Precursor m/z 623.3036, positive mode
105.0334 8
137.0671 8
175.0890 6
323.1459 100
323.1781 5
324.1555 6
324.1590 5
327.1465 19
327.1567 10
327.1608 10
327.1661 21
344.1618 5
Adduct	[2M+Na]+
Neutral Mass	300.1586
Formula	C16H20N4O2
Smiles	Cc1nn(C)c(C)c1C(=O)Nc1ccc(C(=O)N(C)C)cc1
Instrument	Bruker timsTOF Pro 2
Collision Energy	20/40/60 eV combined
